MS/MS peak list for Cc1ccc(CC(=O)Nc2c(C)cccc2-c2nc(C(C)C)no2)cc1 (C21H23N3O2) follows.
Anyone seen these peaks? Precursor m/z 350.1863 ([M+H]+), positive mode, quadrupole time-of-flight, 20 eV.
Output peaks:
peak 105.070 / 25 [C8H9+]
peak 134.061 / 3 [C8H8NO+]
peak 149.071 / 5
peak 218.130 / 100 [C12H16N3O+]
peak 350.187 / 2 [C21H24N3O2+]
Ion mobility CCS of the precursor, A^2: 183.5
